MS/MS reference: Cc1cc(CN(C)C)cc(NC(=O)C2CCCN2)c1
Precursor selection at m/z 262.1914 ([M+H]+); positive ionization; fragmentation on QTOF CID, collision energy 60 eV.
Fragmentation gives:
70.065, 1.000 <C4H8N+>
77.039, 0.495 <C6H5+>
106.065, 0.733 <C7H8N+>
120.078, 0.364
130.067, 0.337 <C9H8N+>
131.073, 0.242 <C9H9N+>
156.083, 0.566 <C11H10N+>
157.089, 0.409 <C11H11N+>
